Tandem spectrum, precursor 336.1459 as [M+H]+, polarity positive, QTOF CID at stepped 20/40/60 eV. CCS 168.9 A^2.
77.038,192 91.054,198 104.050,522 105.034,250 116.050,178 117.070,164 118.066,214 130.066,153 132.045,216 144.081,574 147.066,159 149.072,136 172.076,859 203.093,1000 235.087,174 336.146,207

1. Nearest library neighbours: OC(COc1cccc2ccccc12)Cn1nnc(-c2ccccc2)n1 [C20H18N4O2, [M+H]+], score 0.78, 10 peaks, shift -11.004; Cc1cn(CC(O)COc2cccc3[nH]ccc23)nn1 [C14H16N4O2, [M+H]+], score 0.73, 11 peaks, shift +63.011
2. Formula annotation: C18H17N5O2
3. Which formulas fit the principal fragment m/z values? 203.093 C10H11N4O+; 172.076 C11H10NO+; 144.081 C10H10N+; 132.045 C8H6NO+; 104.050 C7H6N+
4. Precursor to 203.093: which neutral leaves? C8H7NO
5. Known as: 1-(1H-indol-4-yloxy)-3-(5-phenyl-2H-1,2,3,4-tetrazol-2-yl)propan-2-ol
6. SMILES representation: OC(COc1cccc2[nH]ccc12)Cn1nnc(-c2ccccc2)n1
